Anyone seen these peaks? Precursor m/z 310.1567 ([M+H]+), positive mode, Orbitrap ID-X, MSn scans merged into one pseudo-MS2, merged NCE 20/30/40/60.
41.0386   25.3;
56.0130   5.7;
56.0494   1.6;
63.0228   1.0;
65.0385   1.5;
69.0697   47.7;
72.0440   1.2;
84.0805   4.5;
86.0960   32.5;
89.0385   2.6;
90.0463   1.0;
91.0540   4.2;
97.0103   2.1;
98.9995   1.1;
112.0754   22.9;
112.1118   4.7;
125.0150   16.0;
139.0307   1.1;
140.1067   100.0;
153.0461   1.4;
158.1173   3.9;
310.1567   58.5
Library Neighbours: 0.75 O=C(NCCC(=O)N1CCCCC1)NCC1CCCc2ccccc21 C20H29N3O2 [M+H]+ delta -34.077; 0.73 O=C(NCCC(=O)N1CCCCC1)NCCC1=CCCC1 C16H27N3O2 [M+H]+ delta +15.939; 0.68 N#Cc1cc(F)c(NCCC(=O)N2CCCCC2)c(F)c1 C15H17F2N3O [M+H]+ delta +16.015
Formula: C17H24ClNO2
Diagnostic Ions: 125.0150 = chlorobenzyl; 91.0540 = benzyl/tropylium; 84.0805 = tetrahydropyridinium (piperidine type)
Smiles: O=C(CCOCCCc1ccc(Cl)cc1)N1CCCCC1
